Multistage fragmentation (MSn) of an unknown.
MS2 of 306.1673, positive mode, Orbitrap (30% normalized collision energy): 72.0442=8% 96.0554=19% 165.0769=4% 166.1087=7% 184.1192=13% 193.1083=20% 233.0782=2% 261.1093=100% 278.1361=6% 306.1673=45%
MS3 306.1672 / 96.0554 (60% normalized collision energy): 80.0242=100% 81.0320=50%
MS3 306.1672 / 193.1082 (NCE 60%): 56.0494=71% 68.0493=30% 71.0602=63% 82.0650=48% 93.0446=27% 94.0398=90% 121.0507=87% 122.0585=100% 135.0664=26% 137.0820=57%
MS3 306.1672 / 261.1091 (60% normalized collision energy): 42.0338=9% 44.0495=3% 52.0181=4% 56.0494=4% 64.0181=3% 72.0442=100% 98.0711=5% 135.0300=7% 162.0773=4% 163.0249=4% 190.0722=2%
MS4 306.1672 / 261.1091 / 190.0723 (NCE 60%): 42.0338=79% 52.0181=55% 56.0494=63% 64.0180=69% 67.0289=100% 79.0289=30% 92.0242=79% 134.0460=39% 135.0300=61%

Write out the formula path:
C13H20N7O2+, minus C2H7N gives C11H13N6O2+, minus C3H5NO gives C8H8N5O+
ADDUCT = [M+H]+
FORMULA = C13H19N7O2
SMILES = O(CC)c1ccc(Oc2nc(N(C)C)nc(N(C)C)n2)nn1
NAME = N-{4-(dimethylamino)-6-[(6-ethoxy-3-pyridazinyl)oxy]-1,3,5-triazin-2-yl}-N,N-dimethylamine
